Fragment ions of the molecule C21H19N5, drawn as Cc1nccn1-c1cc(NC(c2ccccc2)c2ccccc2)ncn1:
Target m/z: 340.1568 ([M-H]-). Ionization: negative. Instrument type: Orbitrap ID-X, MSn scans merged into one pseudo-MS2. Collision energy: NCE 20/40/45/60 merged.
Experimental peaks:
65.014 | 16; 81.046 | 31; 90.010 | 32; 92.025 | 37; 106.041 | 5; 118.041 | 7; 132.057 | 8; 158.047 | 45; 159.067 | 54; 172.063 | 21; 235.099 | 20; 340.156 | 100
